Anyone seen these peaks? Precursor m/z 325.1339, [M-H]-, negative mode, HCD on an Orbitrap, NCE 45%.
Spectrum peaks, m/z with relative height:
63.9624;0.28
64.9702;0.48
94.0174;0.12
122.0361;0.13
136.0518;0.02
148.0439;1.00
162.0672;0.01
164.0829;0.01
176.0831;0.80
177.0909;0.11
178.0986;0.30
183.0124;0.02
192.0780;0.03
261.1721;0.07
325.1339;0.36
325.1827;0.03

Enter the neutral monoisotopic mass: 326.1413
Precursor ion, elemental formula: C14H21N4O3S-
Exercise: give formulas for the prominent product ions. 178.0986 C9H12N3O-; 176.0831 C9H10N3O-; 148.0439 C5H10NO2S-; 122.0361 C5H4N3O-; 94.0174 C4H2N2O-; 64.9702 HO2S-; 63.9624 O2S-
m/z 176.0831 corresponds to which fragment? C9H10N3O-
Neutral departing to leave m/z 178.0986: C5H9NO2S
Which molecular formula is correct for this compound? C14H22N4O3S
Number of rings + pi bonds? 6
Substructures: amide; sulfonamide; piperidine; pyrazole
SMILES: O=C(c1cn[nH]c1)N1CCC(S(=O)(=O)N2CCCCC2)CC1
